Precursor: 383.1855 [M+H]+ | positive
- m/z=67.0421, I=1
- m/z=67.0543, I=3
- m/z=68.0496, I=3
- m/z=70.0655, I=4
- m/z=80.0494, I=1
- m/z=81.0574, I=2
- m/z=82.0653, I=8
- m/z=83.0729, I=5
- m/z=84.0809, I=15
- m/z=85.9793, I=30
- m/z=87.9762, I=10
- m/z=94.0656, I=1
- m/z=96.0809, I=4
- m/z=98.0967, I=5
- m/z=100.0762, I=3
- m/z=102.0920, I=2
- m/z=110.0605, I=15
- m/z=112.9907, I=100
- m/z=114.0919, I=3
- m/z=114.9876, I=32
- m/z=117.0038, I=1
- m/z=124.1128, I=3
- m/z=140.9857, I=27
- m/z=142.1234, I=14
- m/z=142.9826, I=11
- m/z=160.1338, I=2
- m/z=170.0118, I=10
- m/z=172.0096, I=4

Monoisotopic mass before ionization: 382.1772. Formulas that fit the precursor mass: C21H28F2O2S (+1.1 ppm), C18H27ClN4O3 (+2.8 ppm), C16H24ClFN8 (-3.7 ppm); 83 CHNOPSFCl formulas within 10 ppm. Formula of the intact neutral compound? C18H27ClN4O3. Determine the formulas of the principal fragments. 140.9857 C5H2ClN2O+, 112.9907 C4H2ClN2+, 84.0809 C5H10N+. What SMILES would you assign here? CC1CN(CCOC2CCN(C(=O)c3ncncc3Cl)CC2)CC(C)O1. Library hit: 4-(2-{[1-(5-chloropyrimidine-4-carbonyl)piperidin-4-yl]oxy}ethyl)-2,6-dimethylmorpholine. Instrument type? Bruker timsTOF Pro 2. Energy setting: 60 eV. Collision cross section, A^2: 183.0.
